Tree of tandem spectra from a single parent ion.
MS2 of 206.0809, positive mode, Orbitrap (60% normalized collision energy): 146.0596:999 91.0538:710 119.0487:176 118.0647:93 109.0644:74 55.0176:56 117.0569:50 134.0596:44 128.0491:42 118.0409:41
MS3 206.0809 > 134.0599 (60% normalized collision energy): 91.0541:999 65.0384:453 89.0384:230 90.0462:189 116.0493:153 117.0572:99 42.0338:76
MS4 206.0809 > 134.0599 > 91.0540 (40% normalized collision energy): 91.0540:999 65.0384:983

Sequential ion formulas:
C11H12NO3+ -(C3H4O2)-> C8H8NO+ -(CHNO)-> C7H7+
By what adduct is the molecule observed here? [M+H]+. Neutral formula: C11H11NO3. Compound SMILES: O=C(O)CCN1Cc2ccccc2C1=O.
